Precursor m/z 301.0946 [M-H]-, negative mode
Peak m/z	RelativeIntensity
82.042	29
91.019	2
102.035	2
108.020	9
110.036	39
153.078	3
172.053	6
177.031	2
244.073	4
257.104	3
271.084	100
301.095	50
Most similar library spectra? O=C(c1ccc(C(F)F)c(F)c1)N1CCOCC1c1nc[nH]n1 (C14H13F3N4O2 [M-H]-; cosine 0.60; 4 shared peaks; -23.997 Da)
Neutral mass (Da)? 302.1015
Formula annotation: C14H14N4O4
Proposed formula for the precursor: C14H13N4O4-
Annotate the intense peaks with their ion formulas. 271.084 C13H11N4O3-, 110.036 C4H4N3O-, 82.042 C3H4N3-
Structure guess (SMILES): O=C(c1cccc2c1OCO2)N1CCOCC1c1nc[nH]n1
MS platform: Bruker timsTOF Pro 2
CE: 20/40/60 eV combined
Collision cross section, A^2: 165.0
